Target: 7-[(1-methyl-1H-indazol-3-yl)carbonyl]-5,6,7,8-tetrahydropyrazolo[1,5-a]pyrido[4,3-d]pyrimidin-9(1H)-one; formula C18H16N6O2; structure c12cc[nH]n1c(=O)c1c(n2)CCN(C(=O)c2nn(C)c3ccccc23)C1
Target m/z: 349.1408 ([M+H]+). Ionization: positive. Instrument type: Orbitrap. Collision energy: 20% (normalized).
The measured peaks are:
mzs <- c(110.0233, 135.0437, 159.0550, 162.0660, 174.0661, 176.0818, 177.0657, 289.0988, 349.1406)
intensities <- c(3, 6, 64, 6, 100, 33, 11, 5, 29)
annotation <- c(NA, NA, "C9H7N2O+", "C8H8N3O+", "C9H8N3O+", "C9H10N3O+", NA, NA, "C18H17N6O2+")
